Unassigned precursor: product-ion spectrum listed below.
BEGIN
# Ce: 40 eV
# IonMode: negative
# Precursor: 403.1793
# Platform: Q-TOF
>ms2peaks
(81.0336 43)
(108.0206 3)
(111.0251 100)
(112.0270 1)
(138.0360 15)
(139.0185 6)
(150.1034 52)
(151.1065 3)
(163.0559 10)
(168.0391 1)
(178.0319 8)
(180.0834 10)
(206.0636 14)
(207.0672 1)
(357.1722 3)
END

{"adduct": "[M+HCOO]-", "formula": "C19H23FN4O2", "smiles": "C1COc2cc(F)ccc2C(NC(=O)Nc2cnn(C(C)C3CC3)c2)C1"}
